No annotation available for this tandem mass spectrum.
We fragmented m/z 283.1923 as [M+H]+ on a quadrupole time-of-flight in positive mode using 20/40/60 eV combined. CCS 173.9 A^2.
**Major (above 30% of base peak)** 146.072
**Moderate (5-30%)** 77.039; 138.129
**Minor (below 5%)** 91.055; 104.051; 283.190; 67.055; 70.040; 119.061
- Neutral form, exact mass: 282.1844
- Precursor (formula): C17H23N4+
- Assign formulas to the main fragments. 146.072 C8H8N3+, 138.129 C9H16N+, 91.055 C7H7+, 77.039 C6H5+
- m/z 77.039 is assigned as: C6H5+
- Single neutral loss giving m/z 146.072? C9H15N
- Which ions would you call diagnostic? 77.039 = phenyl
- Best-fit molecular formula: C17H22N4
- What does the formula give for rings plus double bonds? 9
- Substructure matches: secondary amine, benzene ring
- Any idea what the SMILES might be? c1(-n2cnnc2CNCC2CCC3CC3C2)ccccc1
- Annotated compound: ({bicyclo[4.1.0]heptan-3-yl}methyl)[(4-phenyl-4H-1,2,4-triazol-3-yl)methyl]amine
